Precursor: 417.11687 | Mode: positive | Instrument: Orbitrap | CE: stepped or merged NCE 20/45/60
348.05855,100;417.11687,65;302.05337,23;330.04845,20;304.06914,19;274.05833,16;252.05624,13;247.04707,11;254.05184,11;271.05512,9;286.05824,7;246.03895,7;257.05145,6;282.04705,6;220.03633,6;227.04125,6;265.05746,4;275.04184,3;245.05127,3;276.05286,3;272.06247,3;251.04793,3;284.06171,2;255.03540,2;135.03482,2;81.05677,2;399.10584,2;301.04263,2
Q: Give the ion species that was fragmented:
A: [M+H]+
Q: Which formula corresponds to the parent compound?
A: C20H15F3N4O3
Q: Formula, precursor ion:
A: C20H16F3N4O3+
Q: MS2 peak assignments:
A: 348.05855 C16H9F3N3O3+, 330.04845 C16H7F3N3O2+, 304.06914 C15H9F3N3O+, 302.05337 C15H7F3N3O+, 274.05833 C14H7F3N3+
Q: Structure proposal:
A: NC1C2CN(c3nc4c(cc3F)c(=O)c(C(=O)O)cn4-c3ccc(F)cc3F)CC12
Q: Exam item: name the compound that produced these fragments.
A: Trovafloxacin
